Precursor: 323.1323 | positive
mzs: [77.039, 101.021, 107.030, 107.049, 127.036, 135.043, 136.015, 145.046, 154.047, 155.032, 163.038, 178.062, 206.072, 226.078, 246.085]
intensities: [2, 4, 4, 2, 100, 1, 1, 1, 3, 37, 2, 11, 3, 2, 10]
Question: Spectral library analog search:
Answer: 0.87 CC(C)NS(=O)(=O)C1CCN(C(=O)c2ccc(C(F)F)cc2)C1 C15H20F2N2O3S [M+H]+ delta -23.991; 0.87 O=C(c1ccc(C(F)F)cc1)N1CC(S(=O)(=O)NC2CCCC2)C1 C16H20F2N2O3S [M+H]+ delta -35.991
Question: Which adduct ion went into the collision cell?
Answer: [M+H]+
Question: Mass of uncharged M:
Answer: 322.1241
Question: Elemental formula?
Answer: C15H16F2N4O2
Question: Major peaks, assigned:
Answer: 246.085 C13H10F2N3+, 178.062 C8H8N3O2+, 155.032 C8H5F2O+, 127.036 C7H5F2+
Question: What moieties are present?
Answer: amide; benzene ring; pyrazole
Question: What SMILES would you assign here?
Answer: CC(C)c1n[nH]c(C(N)=O)c1NC(=O)c1cccc(C(F)F)c1
Question: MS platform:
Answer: Bruker timsTOF Pro 2
Question: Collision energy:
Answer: 60 eV
Question: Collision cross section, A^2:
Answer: 173.0
